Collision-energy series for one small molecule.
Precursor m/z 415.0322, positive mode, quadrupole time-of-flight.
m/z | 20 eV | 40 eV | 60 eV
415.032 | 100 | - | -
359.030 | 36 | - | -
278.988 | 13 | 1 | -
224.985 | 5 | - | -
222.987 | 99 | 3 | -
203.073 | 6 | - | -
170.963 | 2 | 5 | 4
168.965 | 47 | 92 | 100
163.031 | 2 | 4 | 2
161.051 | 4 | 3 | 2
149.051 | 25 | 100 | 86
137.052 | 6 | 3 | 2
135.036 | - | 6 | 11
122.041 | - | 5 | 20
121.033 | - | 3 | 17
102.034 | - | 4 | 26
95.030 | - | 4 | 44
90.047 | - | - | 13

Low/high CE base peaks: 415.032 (C17H13BrFN6O+) / 168.965 (C7H6Br+).
1. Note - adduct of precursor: [M+H]+
2. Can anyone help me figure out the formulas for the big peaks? 168.965 C7H6Br+; 149.051 C8H6FN2+; 135.036 C7H4FN2+; 95.030 C6H4F+
3. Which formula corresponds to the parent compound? C17H12BrFN6O
4. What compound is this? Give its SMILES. n1nnn(Cc2nc(-c3ccccc3F)no2)c1Cc1ccc(Br)cc1
5. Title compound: 5-[(4-bromophenyl)methyl]-1-{[3-(2-fluorophenyl)-1,2,4-oxadiazol-5-yl]methyl}-1H-1,2,3,4-tetrazole
